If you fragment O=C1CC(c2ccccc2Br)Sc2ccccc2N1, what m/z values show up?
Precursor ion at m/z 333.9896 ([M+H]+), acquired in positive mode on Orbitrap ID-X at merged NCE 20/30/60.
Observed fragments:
175.057 ... 100
152.016 ... 77 = C7H6NOS+
147.026 ... 45 = C9H7S+
208.959 ... 36 = C9H6BrO+
79.021 ... 22
